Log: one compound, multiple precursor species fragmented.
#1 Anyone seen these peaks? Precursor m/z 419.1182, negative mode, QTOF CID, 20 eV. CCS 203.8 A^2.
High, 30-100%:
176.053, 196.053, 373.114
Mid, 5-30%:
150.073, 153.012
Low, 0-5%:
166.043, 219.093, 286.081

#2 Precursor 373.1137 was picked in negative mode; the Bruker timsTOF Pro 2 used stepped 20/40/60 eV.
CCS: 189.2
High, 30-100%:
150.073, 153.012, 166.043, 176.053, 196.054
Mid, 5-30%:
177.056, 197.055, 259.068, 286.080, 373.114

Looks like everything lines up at 374.1200 from 419.1182 as [M+HCOO]-, 374.1210 from 373.1137 as [M-H]- neutral.
- Neutral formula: C20H20ClFN2O2
- Fragment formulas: from the [M-H]- precursor, 196.054 C10H11ClNO-; 176.053 C10H7FNO-; 166.043 C9H9ClN-; 150.073 C9H9FN-
- Putative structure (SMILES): O=C(NC1CC1c1cccc(F)c1)N1CCOC(c2ccc(Cl)cc2)C1
